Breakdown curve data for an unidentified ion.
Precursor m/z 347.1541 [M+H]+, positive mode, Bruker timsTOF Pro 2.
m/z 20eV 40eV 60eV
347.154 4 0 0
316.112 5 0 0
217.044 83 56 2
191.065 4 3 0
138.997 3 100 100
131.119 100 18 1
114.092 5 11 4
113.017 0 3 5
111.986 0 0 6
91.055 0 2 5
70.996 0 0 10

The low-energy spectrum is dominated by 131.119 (C6H15N2O+), the high-energy spectrum by 138.997 (C5H3N2OS+).
{"formula": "C17H22N4O2S", "smiles": "CNC(=O)C(C)(C)CNC(=O)Nc1nc(Cc2ccccc2)cs1"}
